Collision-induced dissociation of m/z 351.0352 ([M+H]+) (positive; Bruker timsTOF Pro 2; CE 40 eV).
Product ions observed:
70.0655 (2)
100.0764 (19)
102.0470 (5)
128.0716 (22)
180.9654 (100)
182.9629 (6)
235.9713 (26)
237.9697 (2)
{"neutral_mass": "350.0266", "formula": "C15H15BrN2O3", "fragments": "235.9713 C10H7BrNO+; 128.0716 C6H10NO2+; 100.0764 C5H10NO+", "diagnostic_ions": "70.0655 = pyrrolinium (proline/pyrrolidine immonium)", "smiles": "O=C(O)C1CCCN1Cc1ncc(-c2cccc(Br)c2)o1"}
